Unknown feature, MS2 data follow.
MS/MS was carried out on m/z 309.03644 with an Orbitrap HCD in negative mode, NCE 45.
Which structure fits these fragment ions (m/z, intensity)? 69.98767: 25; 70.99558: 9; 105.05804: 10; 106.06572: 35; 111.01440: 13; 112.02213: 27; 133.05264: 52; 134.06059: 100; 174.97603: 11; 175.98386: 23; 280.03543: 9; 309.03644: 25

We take [M-H]-, so the intact neutral weighs 309.03644 + 1.0073 = 310.0437 Da.
Even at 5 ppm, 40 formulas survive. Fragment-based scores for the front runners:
C8H15ClN6OS2 0.0 ppm, 97%
C13H14N2O3S2 -2.8 ppm, 97%
C11H8F2N6OS -3.6 ppm, 94%
Tie-break: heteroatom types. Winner C13H14N2O3S2 (-2.8 ppm, RDBE 8); runner-up C8H15ClN6OS2 needs more element kinds.
Assign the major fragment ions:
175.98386 C5H6NO2S2-, loss of C8H7NO
134.06059 C8H8NO-, loss of C5H5NO2S2
133.05264 C8H7NO-, loss of C5H6NO2S2
112.02213 C5H6NS-, loss of C8H7NO3S
106.06572 C7H8N-, loss of C6H5NO3S2
Q: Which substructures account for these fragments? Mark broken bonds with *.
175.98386 *S(=O)(=O)c1sc(C)nc1C
134.06059 *Nc1ccc2c(c1)COC2
133.05264 *Nc1ccc2c(c1)COC2
112.02213 *c1sc(C)nc1C
Answer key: N-(1,3-dihydro-2-benzofuran-5-yl)-2,4-dimethyl-1,3-thiazole-5-sulfonamide (C13H14N2O3S2); SMILES Cc1nc(C)c(S(=O)(=O)Nc2ccc3c(c2)COC3)s1
